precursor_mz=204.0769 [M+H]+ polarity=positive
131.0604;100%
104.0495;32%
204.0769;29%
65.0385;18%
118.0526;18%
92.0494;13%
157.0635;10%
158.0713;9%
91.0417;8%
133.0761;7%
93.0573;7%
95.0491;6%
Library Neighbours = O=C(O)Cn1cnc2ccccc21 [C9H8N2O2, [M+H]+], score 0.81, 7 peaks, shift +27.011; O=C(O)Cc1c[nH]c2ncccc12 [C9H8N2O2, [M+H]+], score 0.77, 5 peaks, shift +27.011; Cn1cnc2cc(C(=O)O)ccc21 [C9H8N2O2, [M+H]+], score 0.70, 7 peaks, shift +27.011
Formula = C10H9N3O2
Neutral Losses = CH2O2 (formic acid (or H2O + CO)) to 158.0713
Smiles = O=C(O)c1cc2nccc(C3CC3)n2n1
Instrument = Orbitrap ID-X
Collision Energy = NCE 45
